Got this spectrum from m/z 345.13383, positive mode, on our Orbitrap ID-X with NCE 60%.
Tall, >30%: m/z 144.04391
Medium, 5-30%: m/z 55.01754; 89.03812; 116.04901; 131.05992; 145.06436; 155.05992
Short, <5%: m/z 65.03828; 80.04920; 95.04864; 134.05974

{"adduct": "[M+H]+", "formula": "C20H16N4O2", "smiles": "O=C(c1cc2ccccc2[nH]1)N1CC(c2nc(-c3ccccc3)no2)C1"}
